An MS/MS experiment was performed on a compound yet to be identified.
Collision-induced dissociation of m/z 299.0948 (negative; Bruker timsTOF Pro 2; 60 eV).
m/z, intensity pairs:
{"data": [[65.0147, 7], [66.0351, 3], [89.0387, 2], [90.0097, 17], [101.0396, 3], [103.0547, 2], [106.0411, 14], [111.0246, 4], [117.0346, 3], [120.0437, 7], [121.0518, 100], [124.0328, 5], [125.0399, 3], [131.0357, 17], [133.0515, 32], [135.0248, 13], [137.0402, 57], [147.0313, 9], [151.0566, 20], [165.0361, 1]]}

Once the [M-H]- adduct is accounted for, M = 299.0948 + 1.0073 = 300.1021 Da.
Elemental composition C15H13FN4O2 (-0.6 ppm, RDBE 11), picked from 42 formulas within 10 ppm.
With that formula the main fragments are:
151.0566 C9H8FO-, loss of C6H4N4O
135.0248 C8H4FO-, loss of C7H8N4O
133.0515 C6H5N4-, loss of C9H7FO2
131.0357 C6H3N4-, loss of C9H9FO2
121.0518 C5H5N4-, loss of C10H7FO2
106.0411 C5H4N3-, loss of C10H8FNO2
90.0097 C4N3-, loss of C11H12FNO2
Pieces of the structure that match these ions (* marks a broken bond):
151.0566 *C1COc2ccc(F)cc2C1
135.0248 *COc1ccc(F)cc1C*
121.0518 *Nc1[nH]nc(C)c1C#N
106.0411 *c1[nH]nc(C)c1C#N
The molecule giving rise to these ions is Cc1n[nH]c(NC(=O)C2COc3ccc(F)cc3C2)c1C#N (C15H13FN4O2).
A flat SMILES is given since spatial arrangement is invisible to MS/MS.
